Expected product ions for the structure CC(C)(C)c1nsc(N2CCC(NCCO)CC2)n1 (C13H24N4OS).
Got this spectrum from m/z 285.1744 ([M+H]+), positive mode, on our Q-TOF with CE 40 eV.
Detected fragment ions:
#Mass	Int.	assignment
82.065	92	C5H8N+
84.081	88	C5H10N+
85.011	59
87.001	106	C2H3N2S+
100.076	77	C5H10NO+
108.067	80	C6H8N2+
109.076	142	C6H9N2+
114.037	436
116.054	125
141.049	289	C6H9N2S+
170.075	1000	C7H12N3S+
172.071	77
196.092	106	C9H14N3S+
224.123	388	C11H18N3S+
Collision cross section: 169.5
